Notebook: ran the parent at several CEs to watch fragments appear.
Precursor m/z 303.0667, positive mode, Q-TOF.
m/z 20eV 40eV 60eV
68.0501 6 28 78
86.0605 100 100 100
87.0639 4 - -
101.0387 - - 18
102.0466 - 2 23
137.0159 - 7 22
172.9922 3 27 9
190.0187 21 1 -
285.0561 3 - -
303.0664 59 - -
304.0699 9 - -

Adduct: [M+H]+
Fragments: 190.0187 C8H10Cl2N+, 172.9922 C8H7Cl2+, 137.0159 C8H6Cl+, 102.0466 C8H6+, 101.0387 C8H5+, 86.0605 C4H8NO+, 68.0501 C4H6N+
Formula: C13H16Cl2N2O2
Smiles: O=C(NCCc1cccc(Cl)c1Cl)C1CC(O)CN1
Name: N-[2-(2,3-dichlorophenyl)ethyl]-4-hydroxypyrrolidine-2-carboxamide
